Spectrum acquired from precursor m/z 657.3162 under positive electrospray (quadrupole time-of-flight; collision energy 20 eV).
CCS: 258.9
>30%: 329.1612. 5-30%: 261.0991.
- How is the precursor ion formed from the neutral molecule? [2M+H]+
- Elemental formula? C17H20N4O3
- Annotated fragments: 329.1612 C17H21N4O3+, 261.0991 C12H13N4O3+
- What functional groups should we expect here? carboxylic acid, urea, benzene ring, pyrazole
- Putative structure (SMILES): n1cc(NC(=O)NCc2ccc(C(=O)O)cc2)cn1C(C)C1CC1
- Putative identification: 4-[({[1-(1-cyclopropylethyl)-1H-pyrazol-4-yl]carbamoyl}amino)methyl]benzoic acid
